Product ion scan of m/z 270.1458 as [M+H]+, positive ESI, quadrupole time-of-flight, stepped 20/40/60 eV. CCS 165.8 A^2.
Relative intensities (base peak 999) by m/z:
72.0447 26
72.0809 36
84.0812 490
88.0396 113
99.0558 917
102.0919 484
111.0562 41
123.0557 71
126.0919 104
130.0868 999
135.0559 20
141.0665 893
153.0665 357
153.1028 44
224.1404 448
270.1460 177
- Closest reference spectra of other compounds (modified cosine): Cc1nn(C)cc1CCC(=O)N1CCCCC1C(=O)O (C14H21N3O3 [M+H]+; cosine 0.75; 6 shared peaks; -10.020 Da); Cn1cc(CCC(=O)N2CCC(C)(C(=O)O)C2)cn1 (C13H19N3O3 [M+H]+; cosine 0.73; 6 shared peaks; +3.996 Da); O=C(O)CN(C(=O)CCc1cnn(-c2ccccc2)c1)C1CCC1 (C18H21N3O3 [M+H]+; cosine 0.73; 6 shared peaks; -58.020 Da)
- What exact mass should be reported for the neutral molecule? 269.1376
- Formula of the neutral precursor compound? C12H19N3O4
- What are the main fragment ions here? 141.0665 C6H9N2O2+, 130.0868 C6H12NO2+, 102.0919 C5H12NO+, 99.0558 C4H7N2O+, 84.0812 C5H10N+
- Canonical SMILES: CCCC(NCCC(=O)Nc1cc(C)on1)C(=O)O
